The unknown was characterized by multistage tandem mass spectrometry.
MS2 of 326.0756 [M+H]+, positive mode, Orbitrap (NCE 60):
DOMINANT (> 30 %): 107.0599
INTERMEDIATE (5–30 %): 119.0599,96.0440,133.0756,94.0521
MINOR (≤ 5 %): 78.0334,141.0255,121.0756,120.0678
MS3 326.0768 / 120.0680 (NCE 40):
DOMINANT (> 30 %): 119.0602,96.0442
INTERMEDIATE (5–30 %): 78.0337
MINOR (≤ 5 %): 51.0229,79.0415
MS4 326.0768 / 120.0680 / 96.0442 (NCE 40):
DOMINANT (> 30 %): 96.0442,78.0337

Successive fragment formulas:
C14H14F2N3O2S+, minus C7H6F2NO2S gives C7H8N2+
Q: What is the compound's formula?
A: C14H13F2N3O2S
Q: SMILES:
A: O=S(=O)(NC1CN(c2ccccn2)C1)c1cc(F)cc(F)c1
